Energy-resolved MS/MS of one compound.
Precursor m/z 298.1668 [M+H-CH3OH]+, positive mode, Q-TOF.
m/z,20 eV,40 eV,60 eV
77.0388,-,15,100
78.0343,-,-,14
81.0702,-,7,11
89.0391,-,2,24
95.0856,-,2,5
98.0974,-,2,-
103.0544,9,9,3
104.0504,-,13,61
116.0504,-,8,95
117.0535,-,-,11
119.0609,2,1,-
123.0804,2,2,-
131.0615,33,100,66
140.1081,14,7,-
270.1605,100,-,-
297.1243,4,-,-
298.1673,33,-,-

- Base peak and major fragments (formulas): 140.1081 C8H14NO+; 116.0504 C8H6N+; 104.0504 C7H6N+; 89.0391 C7H5+; 81.0702 C6H9+; 78.0343 C5H4N+; 77.0388 C6H5+
- Molecular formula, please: C17H23N5O2
- SMILES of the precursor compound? C(C(=O)NCc1ccc(-c2nnn[nH]2)cc1)C1CCC(OC)CC1
